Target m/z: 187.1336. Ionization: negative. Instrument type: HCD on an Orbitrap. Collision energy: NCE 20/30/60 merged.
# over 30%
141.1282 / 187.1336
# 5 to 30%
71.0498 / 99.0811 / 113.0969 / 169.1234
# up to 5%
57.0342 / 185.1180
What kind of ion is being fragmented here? [M-H]-. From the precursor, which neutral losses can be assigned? CH2O2 (formic acid (or H2O + CO)) to 141.1282, C4H8O2 (C4H8O2) to 99.0811. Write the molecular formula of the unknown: C10H20O3. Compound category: Lipids and lipid-like molecules > Fatty Acyls > Fatty acids and conjugates. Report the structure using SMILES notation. C(CCCC)C(O)CCCC(=O)O. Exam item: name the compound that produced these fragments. 5-hydroxydecanoic acid.
